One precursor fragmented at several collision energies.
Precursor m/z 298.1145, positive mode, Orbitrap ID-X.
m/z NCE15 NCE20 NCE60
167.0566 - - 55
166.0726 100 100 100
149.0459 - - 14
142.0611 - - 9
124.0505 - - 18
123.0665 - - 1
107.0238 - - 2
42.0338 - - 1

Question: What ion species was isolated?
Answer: [M]+
Question: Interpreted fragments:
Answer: 166.0726 C6H8N5O+, 149.0459 C6H5N4O+
Question: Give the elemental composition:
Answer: C11H16N5O5+
Question: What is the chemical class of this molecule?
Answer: Nucleosides, nucleotides, and analogues > Purine nucleosides
Question: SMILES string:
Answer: Cn1c[n+](C2OC(CO)C(O)C2O)c2[nH]c(N)nc(=O)c21
